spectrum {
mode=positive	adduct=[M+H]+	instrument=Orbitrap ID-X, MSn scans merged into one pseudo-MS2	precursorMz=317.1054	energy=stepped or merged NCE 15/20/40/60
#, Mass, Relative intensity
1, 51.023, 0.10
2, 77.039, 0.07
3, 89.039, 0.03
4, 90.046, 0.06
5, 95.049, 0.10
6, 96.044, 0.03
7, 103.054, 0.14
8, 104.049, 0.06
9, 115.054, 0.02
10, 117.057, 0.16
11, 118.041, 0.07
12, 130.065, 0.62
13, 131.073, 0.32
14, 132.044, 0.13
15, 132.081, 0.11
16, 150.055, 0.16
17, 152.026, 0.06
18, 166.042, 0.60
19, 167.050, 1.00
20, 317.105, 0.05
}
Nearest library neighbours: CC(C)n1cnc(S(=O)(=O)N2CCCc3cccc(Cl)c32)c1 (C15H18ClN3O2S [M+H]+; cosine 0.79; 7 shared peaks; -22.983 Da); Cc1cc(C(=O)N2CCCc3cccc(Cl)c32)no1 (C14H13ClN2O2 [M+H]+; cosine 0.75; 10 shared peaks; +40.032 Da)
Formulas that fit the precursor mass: C10H16F4N4OS (+0.1 ppm), C17H17ClN2O2 (+0.8 ppm), C7H15ClF2N8O2 (+2.1 ppm), C14H21Cl2F3 (+2.8 ppm), C15H21FO2S2 (+4.5 ppm); 30 CHNOPSFCl formulas within 5 ppm
Which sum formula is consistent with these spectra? C17H17ClN2O2
Output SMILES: O=C(NO)c1ccc(CN2CCCc3cc(Cl)ccc32)cc1
